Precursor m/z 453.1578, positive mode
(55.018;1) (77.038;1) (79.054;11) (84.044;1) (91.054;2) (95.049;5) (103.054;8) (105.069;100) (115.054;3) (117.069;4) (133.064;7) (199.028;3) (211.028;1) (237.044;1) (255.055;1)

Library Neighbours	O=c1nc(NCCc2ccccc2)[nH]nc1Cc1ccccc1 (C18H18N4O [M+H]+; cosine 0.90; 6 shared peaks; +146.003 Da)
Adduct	[M+H]+
Candidate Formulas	C15H29Cl2F3N6S (+0.4 ppm), C17H35Cl2O7P (+1.7 ppm), C23H24N4O4S (-2.9 ppm), C23H30ClO5P (-3.1 ppm), C11H21F5N10O2S (+3.4 ppm); 135 CHNOPSFCl formulas within 5 ppm
Formula	C23H24N4O4S
Precursor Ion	C23H25N4O4S+
Smiles	Cn1c(=O)[nH]c(=O)c2c1nc(SCCc1ccccc1)n2CC(O)COc1ccccc1
Name	7-(2-hydroxy-3-phenoxypropyl)-3-methyl-8-[(2-phenylethyl)sulfanyl]-3,7-dihydro-1H-purine-2,6-dione
Instrument	Orbitrap ID-X
Collision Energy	NCE 60
